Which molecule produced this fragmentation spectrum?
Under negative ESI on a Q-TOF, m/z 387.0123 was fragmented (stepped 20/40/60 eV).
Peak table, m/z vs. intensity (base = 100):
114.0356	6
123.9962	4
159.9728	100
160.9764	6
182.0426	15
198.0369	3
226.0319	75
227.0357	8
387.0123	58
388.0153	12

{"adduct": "[M-H]-", "formula": "C16H12Cl2F2N2O3", "smiles": "O=C(CNC(=O)c1ccc(OC(F)F)cc1)Nc1cc(Cl)ccc1Cl"}
